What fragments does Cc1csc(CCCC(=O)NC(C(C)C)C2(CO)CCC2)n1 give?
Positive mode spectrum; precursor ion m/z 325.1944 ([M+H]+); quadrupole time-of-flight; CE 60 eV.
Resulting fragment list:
S (>30%): 140.054 [C7H10NS+]	112.022 [C5H6NS+]
M (5-30%): 81.070 [C6H9+]	79.054 [C6H7+]	73.011	168.048 [C8H10NOS+]	142.050
W (<5%): 72.003	77.039 [C6H5+]	126.037 [C6H8NS+]	95.086 [C7H11+]	67.054 [C5H7+]	114.036 [C5H8NS+]	68.050 [C4H6N+]
CCS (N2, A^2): 179.5
